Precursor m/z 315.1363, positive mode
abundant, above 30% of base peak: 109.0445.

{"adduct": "[M+H]+", "formula": "C15H15FN6O", "precursor_ion": "C15H16FN6O+", "diagnostic_ions": "109.0445 = fluorobenzyl", "smiles": "c1cc(F)ccc1Cn1nnc2c(N3CCOCC3)ncnc21", "instrument": "Orbitrap ID-X", "collision_energy": "NCE 60"}
